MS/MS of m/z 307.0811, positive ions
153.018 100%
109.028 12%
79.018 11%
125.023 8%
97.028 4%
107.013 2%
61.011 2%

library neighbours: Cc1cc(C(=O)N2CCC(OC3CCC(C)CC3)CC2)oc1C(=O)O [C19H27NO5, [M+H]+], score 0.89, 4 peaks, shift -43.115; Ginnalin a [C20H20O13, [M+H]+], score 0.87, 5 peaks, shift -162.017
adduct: [M+H]+
formula: C15H14O7
smiles: c1(O)c(C(=O)Cc2ccc(C(=O)OCC)o2)ccc(O)c1O
instrument: Orbitrap ID-X
collision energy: NCE 60%
